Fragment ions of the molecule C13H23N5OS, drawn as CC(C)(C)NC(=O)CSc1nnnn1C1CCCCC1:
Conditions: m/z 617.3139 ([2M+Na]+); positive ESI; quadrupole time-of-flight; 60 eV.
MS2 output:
[
169.054   1000
320.153   804
210.067   362
195.058   170
168.047   112
96.078   101
137.083   72
]
